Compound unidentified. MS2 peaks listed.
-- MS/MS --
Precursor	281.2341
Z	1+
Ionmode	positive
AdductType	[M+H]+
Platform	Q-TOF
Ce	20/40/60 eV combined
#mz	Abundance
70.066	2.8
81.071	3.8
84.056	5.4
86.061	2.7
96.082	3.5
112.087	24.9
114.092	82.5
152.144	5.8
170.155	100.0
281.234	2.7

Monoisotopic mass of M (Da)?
280.2263
Annotate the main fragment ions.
170.155 C10H20NO+; 114.092 C6H12NO+; 112.087 C5H10N3+
Any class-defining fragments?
70.066 = pyrrolinium (proline/pyrrolidine immonium)
Anyone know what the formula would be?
C15H28N4O
Annotation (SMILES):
OCC1(CC(C)C)CCCN1Cc1nnc(C)n1CC
